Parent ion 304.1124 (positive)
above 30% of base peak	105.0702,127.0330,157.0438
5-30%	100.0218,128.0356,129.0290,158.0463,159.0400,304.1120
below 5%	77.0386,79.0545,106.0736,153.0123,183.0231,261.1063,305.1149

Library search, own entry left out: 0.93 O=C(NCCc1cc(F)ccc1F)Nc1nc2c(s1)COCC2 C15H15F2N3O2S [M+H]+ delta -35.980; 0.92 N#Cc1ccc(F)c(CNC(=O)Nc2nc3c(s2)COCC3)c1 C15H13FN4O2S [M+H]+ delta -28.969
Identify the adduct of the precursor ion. [M+H]+
Best-fit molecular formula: C15H17N3O2S
Major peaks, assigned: 157.0438 C6H9N2OS+, 127.0330 C5H7N2S+, 105.0702 C8H9+
Which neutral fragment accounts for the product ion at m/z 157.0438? C9H9NO
Anything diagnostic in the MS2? 77.0386 = phenyl
Which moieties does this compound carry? urea, benzene ring, thiazole
Give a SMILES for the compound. Cc1cccc(CNC(=O)Nc2nc3c(s2)COCC3)c1
Which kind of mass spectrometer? Bruker timsTOF Pro 2
Energy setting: stepped 20/40/60 eV
Collision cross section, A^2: 172.1
